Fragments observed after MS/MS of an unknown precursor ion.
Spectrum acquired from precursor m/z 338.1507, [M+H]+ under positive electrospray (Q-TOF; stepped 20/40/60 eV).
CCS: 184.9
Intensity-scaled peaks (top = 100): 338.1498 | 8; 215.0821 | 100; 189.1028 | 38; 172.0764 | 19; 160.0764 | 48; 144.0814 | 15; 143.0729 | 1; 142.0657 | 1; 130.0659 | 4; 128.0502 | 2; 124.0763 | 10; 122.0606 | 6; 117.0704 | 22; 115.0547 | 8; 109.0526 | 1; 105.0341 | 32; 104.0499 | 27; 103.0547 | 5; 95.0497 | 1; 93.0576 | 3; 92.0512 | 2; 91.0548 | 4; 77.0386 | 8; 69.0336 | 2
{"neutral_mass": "337.1426", "precursor_ion": "C19H20N3O3+", "fragments": "215.0821 C12H11N2O2+; 189.1028 C11H13N2O+; 160.0764 C10H10NO+", "diagnostic_ions": "77.0386 = phenyl", "formula": "C19H19N3O3", "rdbe": "12", "groups": "methoxy; urea; benzene ring", "smiles": "COc1ccc(NC(=O)NCCc2coc(-c3ccccc3)n2)cc1"}
